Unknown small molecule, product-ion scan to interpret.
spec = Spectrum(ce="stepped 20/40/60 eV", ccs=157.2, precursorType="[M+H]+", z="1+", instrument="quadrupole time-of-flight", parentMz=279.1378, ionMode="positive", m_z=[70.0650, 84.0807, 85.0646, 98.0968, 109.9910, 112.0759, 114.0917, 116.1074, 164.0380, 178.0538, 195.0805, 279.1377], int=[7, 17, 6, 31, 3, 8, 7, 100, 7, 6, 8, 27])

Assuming [M+H]+, subtracting the adduct gives 279.1378 - 1.0073 = 278.1305 Da for the neutral.
Formula: C11H22N2O4S, +1.8 ppm, RDBE 2 (one of 24 candidates at 10 ppm).
Top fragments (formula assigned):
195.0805 C6H15N2O3S+, loss of C5H8O
164.0380 C5H10NO3S+, loss of C6H13NO
116.1074 C6H14NO+, loss of C5H9NO3S
114.0917 C6H12NO+, loss of C5H11NO3S
112.0759 C6H10NO+, loss of C5H13NO3S
98.0968 C6H12N+, loss of C5H11NO4S
85.0646 C5H9O+, loss of C6H14N2O3S
84.0807 C5H10N+, loss of C6H13NO4S
70.0650 C4H8N+, loss of C7H15NO4S
The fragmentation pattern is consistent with N(CC1CCCO1)S(=O)(=O)N1CC(C)OC(C)C1, formula C11H22N2O4S.
